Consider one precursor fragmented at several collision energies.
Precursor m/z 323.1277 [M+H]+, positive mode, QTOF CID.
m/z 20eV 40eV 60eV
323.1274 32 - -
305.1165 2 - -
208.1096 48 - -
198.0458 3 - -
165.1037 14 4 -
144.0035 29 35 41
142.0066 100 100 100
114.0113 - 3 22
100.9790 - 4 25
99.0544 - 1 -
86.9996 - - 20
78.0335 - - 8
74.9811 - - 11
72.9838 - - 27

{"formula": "C15H19ClN4O2", "smiles": "Cc1nnc(CC2CCC(NC(=O)c3cc(Cl)cn3C)C2)o1"}
